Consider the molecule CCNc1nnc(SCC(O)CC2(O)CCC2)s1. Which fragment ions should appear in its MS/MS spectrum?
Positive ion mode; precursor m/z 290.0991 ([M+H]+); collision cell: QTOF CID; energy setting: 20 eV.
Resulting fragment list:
MINOR [up to 5%]: m/z 91.055 [C7H7+]
INTERMEDIATE [5 to 30%]: m/z 93.071 [C7H9+],160.001 [C4H6N3S2+],290.100 [C11H20N3O2S2+]
DOMINANT [over 30%]: m/z 162.016 [C4H8N3S2+],204.026 [C6H10N3OS2+],254.079 [C11H16N3S2+],272.089 [C11H18N3OS2+]
